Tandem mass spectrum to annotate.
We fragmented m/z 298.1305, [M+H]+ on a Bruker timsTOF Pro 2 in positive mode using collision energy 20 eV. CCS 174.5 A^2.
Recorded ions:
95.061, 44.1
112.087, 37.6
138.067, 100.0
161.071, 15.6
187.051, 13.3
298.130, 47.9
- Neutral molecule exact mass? 297.1226
- Precursor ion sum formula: C15H16N5O2+
- What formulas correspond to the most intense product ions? 187.051 C10H7N2O2+; 161.071 C9H9N2O+; 138.067 C6H8N3O+; 112.087 C5H10N3+; 95.061 C5H7N2+
- The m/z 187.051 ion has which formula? C10H7N2O2+
- Which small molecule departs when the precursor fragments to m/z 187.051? C5H9N3
- What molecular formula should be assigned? C15H15N5O2
- Unsaturation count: 11
- Structural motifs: urea, benzene ring, imidazole
- Name: 3-[(1-methyl-1H-imidazol-2-yl)methyl]-1-(5-phenyl-1,2-oxazol-3-yl)urea
- Structure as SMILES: Cn1ccnc1CNC(=O)Nc1cc(-c2ccccc2)on1
